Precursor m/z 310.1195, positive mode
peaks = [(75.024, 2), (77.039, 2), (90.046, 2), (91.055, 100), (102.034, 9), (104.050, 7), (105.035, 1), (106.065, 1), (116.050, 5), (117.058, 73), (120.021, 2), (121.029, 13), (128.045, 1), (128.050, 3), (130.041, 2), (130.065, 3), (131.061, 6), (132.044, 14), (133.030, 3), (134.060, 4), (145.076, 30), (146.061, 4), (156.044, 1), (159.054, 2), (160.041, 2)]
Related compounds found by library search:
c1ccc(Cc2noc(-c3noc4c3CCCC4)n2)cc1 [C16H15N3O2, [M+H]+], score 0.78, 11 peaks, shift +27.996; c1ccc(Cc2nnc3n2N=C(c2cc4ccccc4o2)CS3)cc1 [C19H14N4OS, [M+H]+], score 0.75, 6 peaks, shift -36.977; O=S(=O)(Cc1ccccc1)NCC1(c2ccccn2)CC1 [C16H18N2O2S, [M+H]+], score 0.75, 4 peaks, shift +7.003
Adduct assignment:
[M+H]+
Mass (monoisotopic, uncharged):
309.1113
Which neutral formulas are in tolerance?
C11H21Cl2N5O (-0.3 ppm), C17H15N3O3 (+2.9 ppm), C9H19N5O5S (+5.0 ppm); 40 CHNOPSFCl formulas within 10 ppm
Formula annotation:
C17H15N3O3
Interpreted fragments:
145.076 C9H9N2+, 134.060 C8H8NO+, 132.044 C8H6NO+, 131.061 C8H7N2+, 121.029 C7H5O2+, 104.050 C7H6N+, 102.034 C7H4N+, 91.055 C7H7+
rdbe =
12
Output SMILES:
NC(=O)c1ccccc1OCc1nc(Cc2ccccc2)no1
Name:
2-[(3-benzyl-1,2,4-oxadiazol-5-yl)methoxy]benzamide
Instrument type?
Bruker timsTOF Pro 2
Energy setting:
40 eV
